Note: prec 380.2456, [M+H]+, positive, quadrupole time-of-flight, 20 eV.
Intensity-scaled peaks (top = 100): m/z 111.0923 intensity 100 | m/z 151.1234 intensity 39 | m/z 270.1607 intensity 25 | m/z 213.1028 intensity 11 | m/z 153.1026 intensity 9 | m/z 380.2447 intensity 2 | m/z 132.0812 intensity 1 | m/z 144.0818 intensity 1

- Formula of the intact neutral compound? C22H29N5O
- SMILES: CCC(NC(=O)N1CCCn2c(cc3ccccc32)C1)c1c(C)nn(C)c1C
